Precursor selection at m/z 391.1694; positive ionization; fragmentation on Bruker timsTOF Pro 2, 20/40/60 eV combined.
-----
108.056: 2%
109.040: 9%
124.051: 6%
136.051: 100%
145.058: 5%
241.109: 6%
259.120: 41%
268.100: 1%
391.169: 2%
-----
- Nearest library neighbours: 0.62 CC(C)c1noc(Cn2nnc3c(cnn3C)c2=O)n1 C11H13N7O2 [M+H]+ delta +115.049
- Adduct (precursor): [M+H]+
- Suggest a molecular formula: C18H20F2N6O2
- Formula, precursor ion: C18H21F2N6O2+
- Fragment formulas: 259.120 C13H15N4O2+; 136.051 C6H6N3O+; 124.051 C5H6N3O+
- What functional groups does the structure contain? amide; methoxy; benzene ring; pyrazole
- Structure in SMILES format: COc1ccccc1NC(=O)c1c(C)n[nH]c1NCc1cnn(CC(F)F)c1
